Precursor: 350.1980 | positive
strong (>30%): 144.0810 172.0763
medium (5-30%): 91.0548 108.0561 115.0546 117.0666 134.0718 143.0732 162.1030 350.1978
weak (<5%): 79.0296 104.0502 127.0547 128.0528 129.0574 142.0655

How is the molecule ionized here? [M+H]+. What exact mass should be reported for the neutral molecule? 349.1903. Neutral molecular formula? C20H23N5O. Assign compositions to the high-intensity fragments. 172.0763 C11H10NO+; 162.1030 C9H12N3+; 144.0810 C10H10N+; 143.0732 C10H9N+; 142.0655 C10H8N+; 134.0718 C7H8N3+; 115.0546 C9H7+; 108.0561 C5H6N3+. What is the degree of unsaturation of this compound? 12. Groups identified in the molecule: amide, aniline nitrogen, benzene ring, piperidine, pyrimidine. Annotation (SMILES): O=C(NC1CCN(c2ncccn2)CC1)c1cccc(N2CC=CC2)c1. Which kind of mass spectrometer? Bruker timsTOF Pro 2. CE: stepped 20/40/60 eV. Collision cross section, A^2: 188.7.
